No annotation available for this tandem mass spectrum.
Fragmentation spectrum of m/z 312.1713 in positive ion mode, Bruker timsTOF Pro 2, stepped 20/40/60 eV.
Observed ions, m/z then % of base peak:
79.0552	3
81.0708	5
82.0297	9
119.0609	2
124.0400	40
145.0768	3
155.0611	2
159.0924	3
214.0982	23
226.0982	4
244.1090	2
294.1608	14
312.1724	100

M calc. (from [M+H]+): 312.1713 - 1.0073 = 311.1640 Da
Formula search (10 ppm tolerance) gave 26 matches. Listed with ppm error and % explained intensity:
C15H22FN3O3 -1.6 ppm, 44%
C9H23FN7O2P +1.7 ppm, 45%
C18H21N3O2 +2.1 ppm, 72%
C8H19F2N9O2 +3.4 ppm, 46%
Of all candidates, C18H21N3O2 explains the product ions best (+2.1 ppm, RDBE 10).
Product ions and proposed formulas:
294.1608 C18H20N3O+, loss of water (H2O)
226.0982 C13H12N3O+, loss of C5H10O
214.0982 C12H12N3O+, loss of C6H10O
124.0400 C6H6NO2+, loss of C12H16N2
82.0297 C4H4NO+, loss of C14H18N2O
81.0708 C6H9+, loss of C12H13N3O2
79.0552 C6H7+, loss of C12H15N3O2
Product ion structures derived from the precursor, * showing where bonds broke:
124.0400 *C(=O)c1nc(C)oc1C
81.0708 *CC1CCC(*)C1
Record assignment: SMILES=Cc1nc(C(=O)Nc2ccccc2N2CC3CCC2C3)c(C)o1; formula=C18H21N3O2
